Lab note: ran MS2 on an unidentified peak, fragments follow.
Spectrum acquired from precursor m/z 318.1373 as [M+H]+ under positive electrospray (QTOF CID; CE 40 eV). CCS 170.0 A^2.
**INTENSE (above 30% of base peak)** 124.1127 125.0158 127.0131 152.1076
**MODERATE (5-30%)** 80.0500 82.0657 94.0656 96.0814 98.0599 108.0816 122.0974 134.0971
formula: C17H20ClN3O
smiles: Clc1ccc(Cc2noc(C3CCN(C4CC4)CC3)n2)cc1
